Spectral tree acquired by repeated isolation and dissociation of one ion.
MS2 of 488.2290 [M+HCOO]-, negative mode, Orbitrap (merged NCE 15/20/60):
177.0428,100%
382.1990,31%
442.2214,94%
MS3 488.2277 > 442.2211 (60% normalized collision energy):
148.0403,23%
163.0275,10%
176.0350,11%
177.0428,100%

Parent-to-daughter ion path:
C26H34NO8- -(CH2O2)-> C25H32NO6-
{"formula": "C25H33NO6", "class": "Organoheterocyclic compounds > Isoindoles and derivatives > Isoindoles", "smiles": "CC(=O)OC1CC2(C)C(CCC(C)C23Cc2c(O)cc4c(c2O3)CNC4=O)C(C)(C)C1O", "name": "Stachyin A"}
